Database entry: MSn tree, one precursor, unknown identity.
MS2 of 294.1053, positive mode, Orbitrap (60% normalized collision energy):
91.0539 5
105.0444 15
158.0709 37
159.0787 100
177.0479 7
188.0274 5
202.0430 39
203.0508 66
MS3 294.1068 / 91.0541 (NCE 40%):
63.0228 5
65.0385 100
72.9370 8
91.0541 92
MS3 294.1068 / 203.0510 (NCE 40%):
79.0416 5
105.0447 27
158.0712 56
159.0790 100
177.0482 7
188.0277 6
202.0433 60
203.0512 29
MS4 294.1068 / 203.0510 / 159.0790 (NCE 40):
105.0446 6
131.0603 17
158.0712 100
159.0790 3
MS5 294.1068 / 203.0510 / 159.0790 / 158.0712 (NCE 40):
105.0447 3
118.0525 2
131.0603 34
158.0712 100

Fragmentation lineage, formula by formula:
C17H16N3S+, minus C10H9N3S gives C7H7+
C17H16N3S+, minus C7H7 gives C10H9N3S+, minus CS gives C9H9N3+, minus H gives C9H8N3+
ADDUCT	[M+H]+
FORMULA	C17H15N3S
SMILES	S(Cc1ccccc1)c1cc(C)nc(-c2cccnc2)n1
